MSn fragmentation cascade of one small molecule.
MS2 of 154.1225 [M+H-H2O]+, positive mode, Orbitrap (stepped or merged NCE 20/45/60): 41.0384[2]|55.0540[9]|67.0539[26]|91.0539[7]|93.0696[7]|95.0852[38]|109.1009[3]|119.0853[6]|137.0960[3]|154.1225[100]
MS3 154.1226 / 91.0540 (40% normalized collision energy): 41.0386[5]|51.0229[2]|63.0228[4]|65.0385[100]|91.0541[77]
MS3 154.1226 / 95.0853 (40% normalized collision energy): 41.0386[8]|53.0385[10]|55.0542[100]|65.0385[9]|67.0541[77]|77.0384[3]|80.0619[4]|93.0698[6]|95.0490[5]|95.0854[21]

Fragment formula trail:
C9H16NO+, minus C2H9NO gives C7H7+
C9H16NO+, minus C2H5NO gives C7H11+
Write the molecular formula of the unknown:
C9H17NO2
Translate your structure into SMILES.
NC1CCCCC1CCC(=O)O
